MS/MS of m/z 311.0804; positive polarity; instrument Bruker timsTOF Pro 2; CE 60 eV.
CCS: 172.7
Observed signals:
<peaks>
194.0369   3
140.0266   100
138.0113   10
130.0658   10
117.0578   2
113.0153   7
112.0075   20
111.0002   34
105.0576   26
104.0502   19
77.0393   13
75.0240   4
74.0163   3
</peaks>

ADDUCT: [M+H]+
FORMULA: C14H15ClN2O4
SMILES: O=C(O)CCNC(=O)C1CC(=O)N(c2ccc(Cl)cc2)C1
